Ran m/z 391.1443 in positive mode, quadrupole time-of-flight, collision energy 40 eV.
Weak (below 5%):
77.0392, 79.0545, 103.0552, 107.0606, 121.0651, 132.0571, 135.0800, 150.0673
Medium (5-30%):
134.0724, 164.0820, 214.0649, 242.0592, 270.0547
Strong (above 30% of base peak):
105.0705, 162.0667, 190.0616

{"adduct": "[M+H]+", "candidate_formulas": "C23H22ClF3 (+2.1 ppm), C18H22N4O4S (+2.2 ppm), C12H23N8O3PS (+4.8 ppm), C18H19FN4O5 (+7.9 ppm), C14H24ClN6O3P (+8.8 ppm); 140 CHNOPSFCl formulas within 10 ppm", "formula": "C18H22N4O4S", "diagnostic_ions": "77.0392 = phenyl", "smiles": "Cc1ccccc1CNC(=O)Cn1cnc2c(c1=O)CCN(S(C)(=O)=O)C2"}
